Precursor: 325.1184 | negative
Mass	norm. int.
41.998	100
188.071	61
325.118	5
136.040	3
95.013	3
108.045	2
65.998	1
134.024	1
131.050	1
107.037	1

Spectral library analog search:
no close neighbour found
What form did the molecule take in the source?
[M-H]-
Formula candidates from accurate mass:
C13H27ClN2OS2 (+1.1 ppm), C18H21ClF2O (+2.4 ppm), C18H18N2O4 (-3.0 ppm), C7H19F4N6O2P (+4.1 ppm), C11H23N2O7P (+4.3 ppm); 27 CHNOPSFCl formulas within 5 ppm
Which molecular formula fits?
C18H18N2O4
Major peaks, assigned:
188.071 C11H10NO2-, 136.040 C7H6NO2-, 41.998 CNO-
Any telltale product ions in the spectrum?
41.998 = cyanate
Tentative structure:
O=C(NCC1(O)CCc2ccccc21)Nc1ccc2c(c1)OCO2
Instrument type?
Orbitrap ID-X, MSn scans merged into one pseudo-MS2
CE:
stepped or merged NCE 15/20/40/60
